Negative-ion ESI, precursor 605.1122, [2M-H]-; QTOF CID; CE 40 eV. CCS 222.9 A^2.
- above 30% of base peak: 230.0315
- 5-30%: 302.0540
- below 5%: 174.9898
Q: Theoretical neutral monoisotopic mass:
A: 303.0599
Q: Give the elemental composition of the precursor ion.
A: C24H33N2O8S4-
Q: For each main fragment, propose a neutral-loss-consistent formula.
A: 302.0540 C12H16NO4S2-; 230.0315 C9H12NO2S2-
Q: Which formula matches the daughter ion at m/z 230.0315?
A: C9H12NO2S2-
Q: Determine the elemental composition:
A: C12H17NO4S2
Q: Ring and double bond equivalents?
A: 5
Q: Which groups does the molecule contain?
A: carboxylic acid; sulfonamide; thiophene
Q: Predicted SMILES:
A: S(=O)(=O)(c1sc(C)cc1C)N(CCC(=O)O)C1CC1
